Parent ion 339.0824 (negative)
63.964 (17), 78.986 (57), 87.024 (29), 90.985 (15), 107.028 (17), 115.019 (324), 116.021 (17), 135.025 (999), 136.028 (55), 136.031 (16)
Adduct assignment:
[M-H]-
What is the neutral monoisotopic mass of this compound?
340.0893
Candidate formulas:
C15H17FN2O4S (+1.1 ppm), C13H17ClN6OS (+7.0 ppm), C12H21FN2O4S2 (-8.8 ppm); 95 CHNOPSFCl formulas within 10 ppm
What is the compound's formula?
C15H17FN2O4S
Give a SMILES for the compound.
O=C(NCCN1CCS(=O)(=O)CC1)c1cc2cc(F)ccc2o1
Proper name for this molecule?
N-[2-(1,1-dioxo-1lambda6-thiomorpholin-4-yl)ethyl]-5-fluoro-1-benzofuran-2-carboxamide
Which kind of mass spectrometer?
Bruker timsTOF Pro 2
Which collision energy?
60 eV
Collision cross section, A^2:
179.3
